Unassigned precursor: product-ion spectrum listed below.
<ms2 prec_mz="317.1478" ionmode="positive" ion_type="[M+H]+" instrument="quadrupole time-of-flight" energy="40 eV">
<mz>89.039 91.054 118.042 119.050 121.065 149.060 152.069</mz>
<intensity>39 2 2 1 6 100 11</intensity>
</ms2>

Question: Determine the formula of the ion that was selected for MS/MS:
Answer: C15H20F3N2O2+
Question: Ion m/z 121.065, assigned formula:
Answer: C8H9O+
Question: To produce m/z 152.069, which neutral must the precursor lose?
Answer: C9H11NO2
Question: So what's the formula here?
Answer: C15H19F3N2O2
Question: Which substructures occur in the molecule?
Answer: amide, methoxy, primary amine, benzene ring, piperidine, trifluoromethyl
Question: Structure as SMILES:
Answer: c1cc(COC)ccc1C(=O)N1CC(N)CCC1C(F)(F)F
Question: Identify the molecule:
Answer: 1-[4-(methoxymethyl)benzoyl]-6-(trifluoromethyl)piperidin-3-amine
